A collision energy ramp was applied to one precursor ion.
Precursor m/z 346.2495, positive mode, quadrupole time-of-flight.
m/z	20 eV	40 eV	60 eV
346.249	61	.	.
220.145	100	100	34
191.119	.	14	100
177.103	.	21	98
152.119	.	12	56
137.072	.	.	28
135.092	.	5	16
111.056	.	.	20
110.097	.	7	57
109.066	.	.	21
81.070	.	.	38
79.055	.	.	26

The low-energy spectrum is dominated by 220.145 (C12H18N3O+), the high-energy spectrum by 191.119 (C11H15N2O+).
1. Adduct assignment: [M+H]+
2. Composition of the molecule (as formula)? C20H31N3O2
3. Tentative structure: CCCC(CCC)C(=O)N1CC2CCCC2(c2nnc(C3CC3)o2)C1
